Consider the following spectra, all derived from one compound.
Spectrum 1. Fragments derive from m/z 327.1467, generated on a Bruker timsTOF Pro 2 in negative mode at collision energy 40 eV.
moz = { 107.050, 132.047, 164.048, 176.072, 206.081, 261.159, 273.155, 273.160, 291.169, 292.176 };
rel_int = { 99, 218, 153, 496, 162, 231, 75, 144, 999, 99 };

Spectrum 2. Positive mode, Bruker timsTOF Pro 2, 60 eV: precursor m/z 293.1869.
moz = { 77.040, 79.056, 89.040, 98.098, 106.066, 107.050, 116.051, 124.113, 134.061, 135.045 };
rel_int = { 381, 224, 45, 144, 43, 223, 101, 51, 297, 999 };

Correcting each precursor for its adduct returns 292.1773 from 327.1467 as [M+Cl]-; 292.1796 from 293.1869 as [M+H]+.
{"formula": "C16H24N2O3", "fragments": "from the [M+Cl]- precursor, 291.169 C16H23N2O3-; 273.160 C16H21N2O2-; 261.159 C15H21N2O2-; 206.081 C11H12NO3-; 176.072 C10H10NO2-", "smiles": "N1(CC(CO)NC(=O)c2cccc(C)c2O)CCCCC1", "name": "2-hydroxy-N-[1-hydroxy-3-(piperidin-1-yl)propan-2-yl]-3-methylbenzamide"}
